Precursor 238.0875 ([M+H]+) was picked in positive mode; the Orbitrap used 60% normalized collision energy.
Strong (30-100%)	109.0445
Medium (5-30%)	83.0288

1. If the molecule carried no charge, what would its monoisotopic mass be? 237.0801
2. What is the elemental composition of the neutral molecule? C12H12FNO3
3. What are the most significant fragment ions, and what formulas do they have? 109.0445 C7H6F+
4. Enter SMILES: O=C(O)C1CC(=O)N(Cc2cccc(F)c2)C1
